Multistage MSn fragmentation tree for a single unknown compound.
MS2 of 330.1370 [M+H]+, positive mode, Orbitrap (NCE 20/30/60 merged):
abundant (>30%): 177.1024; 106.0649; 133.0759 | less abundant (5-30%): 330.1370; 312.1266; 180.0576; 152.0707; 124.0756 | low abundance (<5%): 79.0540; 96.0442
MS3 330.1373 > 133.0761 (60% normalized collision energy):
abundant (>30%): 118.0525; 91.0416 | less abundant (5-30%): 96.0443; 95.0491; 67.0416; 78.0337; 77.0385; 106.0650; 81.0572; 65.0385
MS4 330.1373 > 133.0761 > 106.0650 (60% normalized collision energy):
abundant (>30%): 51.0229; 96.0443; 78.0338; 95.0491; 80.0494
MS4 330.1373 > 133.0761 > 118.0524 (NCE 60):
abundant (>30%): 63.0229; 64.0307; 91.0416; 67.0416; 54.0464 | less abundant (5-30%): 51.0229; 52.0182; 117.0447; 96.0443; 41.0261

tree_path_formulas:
C18H21ClN3O+ -(C10H12ClNO)-> C8H9N2+ -(CHN)-> C7H8N+
C18H21ClN3O+ -(C10H12ClNO)-> C8H9N2+ -(CH3)-> C7H6N2+
- Assigned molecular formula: C18H20ClN3O
- In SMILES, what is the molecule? C(=O)(c1ncccc1CC)N1CCNCC1c1cccc(Cl)c1
